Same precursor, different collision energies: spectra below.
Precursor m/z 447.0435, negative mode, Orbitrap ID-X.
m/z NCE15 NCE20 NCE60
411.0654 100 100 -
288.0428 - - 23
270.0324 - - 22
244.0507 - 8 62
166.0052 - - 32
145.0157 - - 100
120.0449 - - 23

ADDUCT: [M+Cl]-
FORMULA: C22H18Cl2N2O2
SMILES: O=C(NCc1ccc(Cl)cc1)c1ccccc1C(=O)NCc1ccc(Cl)cc1
NAME: N~1~,N~2~-bis(4-chlorobenzyl)phthalamide
